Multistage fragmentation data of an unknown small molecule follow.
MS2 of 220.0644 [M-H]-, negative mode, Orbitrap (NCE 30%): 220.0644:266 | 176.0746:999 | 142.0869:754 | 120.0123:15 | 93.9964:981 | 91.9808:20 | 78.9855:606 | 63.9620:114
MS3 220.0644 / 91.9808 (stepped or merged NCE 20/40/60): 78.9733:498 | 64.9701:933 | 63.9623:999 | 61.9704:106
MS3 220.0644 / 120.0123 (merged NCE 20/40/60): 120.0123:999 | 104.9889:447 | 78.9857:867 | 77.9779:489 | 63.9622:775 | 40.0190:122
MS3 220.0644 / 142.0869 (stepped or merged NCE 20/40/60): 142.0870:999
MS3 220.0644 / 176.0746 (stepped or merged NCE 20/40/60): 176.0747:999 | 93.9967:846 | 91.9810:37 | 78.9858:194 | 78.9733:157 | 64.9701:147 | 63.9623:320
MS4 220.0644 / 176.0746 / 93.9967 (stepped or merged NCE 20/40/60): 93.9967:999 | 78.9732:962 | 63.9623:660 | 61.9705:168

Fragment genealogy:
C8H14NO4S-, minus C7H12O2 gives CH2NO2S-
C8H14NO4S-, minus C5H8O2 gives C3H6NO2S-
C8H14NO4S-, minus CH2O2S gives C7H12NO2-
C8H14NO4S-, minus CO2 gives C7H14NO2S-, minus C6H10 gives CH4NO2S-
What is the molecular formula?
C8H15NO4S
What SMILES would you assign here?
CS(=O)(=O)N1CCC(CC(=O)O)CC1
